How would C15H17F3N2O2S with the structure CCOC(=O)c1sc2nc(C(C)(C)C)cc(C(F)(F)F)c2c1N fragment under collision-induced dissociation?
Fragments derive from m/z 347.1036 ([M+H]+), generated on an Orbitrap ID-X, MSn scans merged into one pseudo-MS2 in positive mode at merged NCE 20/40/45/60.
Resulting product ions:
abundant (above 30% of base peak): 347.1027 [C15H18F3N2O2S+]; 275.0826 [C12H14F3N2S+]; 260.0588 [C11H11F3N2S+]; 301.0617 [C13H12F3N2OS+]. less abundant (5-30%): 259.0510 [C11H10F3N2S+]; 245.0354 [C10H8F3N2S+]; 319.0722 [C13H14F3N2O2S+]; 273.0668 [C12H12F3N2S+].
